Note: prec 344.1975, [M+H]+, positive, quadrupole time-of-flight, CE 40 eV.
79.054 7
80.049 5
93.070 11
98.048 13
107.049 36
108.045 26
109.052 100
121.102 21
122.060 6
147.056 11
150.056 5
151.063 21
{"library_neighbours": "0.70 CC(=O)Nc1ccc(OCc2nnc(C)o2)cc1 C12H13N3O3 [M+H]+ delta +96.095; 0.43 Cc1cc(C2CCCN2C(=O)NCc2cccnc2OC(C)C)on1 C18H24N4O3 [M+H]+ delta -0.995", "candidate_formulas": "C19H25N3O3 (+1.8 ppm), C14H26ClN7O (+4.3 ppm), C9H29N9OS2 (-10.0 ppm); 40 CHNOPSFCl formulas within 10 ppm", "formula": "C19H25N3O3", "fragments": "151.063 C8H9NO2+; 121.102 C9H13+; 109.052 C6H7NO+; 108.045 C6H6NO+; 107.049 C7H7O+", "smiles": "Cc1nnc(COc2ccc(NC(=O)CCC3CCCCC3)cc2)o1"}
